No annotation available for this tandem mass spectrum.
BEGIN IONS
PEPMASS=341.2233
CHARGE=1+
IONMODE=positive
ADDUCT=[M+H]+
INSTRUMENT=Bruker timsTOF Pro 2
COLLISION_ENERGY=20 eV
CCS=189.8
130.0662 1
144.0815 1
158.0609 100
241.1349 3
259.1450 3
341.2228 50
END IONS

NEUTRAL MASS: 340.2151
FRAGMENTS: 158.0609 C10H8NO+
FORMULA: C21H28N2O2
GROUPS: amide, benzene ring, indole, piperidine
SMILES: c1(C(=O)N2CCC(OC3CCCCC3)CC2)cccc2c1ccn2C
